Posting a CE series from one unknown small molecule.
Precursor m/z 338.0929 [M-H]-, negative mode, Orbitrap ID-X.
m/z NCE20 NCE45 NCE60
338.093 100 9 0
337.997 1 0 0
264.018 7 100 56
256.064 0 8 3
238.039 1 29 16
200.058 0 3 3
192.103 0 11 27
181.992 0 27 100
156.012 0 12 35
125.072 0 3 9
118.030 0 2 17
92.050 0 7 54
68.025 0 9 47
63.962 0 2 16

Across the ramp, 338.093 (C13H16N5O4S-) is the base peak at the low end and 181.992 (C7H4NO3S-) at the high end.
Question: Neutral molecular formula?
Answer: C13H17N5O4S
Question: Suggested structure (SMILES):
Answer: CCCCOC(=O)Nc1ccc(S(=O)(=O)Nn2cnnc2)cc1
